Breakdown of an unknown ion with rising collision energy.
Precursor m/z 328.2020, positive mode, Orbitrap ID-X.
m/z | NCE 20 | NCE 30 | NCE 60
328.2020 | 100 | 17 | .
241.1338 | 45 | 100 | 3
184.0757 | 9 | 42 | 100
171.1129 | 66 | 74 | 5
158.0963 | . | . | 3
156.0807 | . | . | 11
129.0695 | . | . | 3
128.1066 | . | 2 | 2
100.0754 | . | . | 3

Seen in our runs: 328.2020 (C19H26N3O2+) tops the low-energy scan, 184.0757 (C12H10NO+) tops the high-energy scan.
- What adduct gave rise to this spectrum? [M+H]+
- So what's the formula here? C19H25N3O2
- Identify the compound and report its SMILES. Cn1cc(-c2ccccc2)cc1C(=O)NCCCN1CCOCC1
- Any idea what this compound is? 1-METHYL-N-[3-(MORPHOLIN-4-YL)PROPYL]-4-PHENYL-1H-PYRROLE-2-CARBOXAMIDE
